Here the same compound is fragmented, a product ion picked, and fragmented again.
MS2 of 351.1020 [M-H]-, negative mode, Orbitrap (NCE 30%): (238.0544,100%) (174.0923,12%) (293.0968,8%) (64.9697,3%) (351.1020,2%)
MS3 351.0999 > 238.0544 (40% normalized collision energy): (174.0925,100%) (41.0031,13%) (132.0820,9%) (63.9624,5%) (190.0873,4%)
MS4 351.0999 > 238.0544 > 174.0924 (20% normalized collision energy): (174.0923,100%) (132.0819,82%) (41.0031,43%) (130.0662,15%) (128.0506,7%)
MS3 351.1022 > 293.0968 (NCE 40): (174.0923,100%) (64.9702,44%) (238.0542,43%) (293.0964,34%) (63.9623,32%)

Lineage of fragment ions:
C16H19N2O5S- -(C5H7NO2)-> C11H12NO3S- -(O2S)-> C11H12NO-
C16H19N2O5S- -(C2H2O2)-> C14H17N2O3S-
Formula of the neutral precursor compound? C16H20N2O5S
Proposed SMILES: C=CCN(CC(=O)O)S(=O)(=O)c1ccc2c(c1)CCCN2C(C)=O
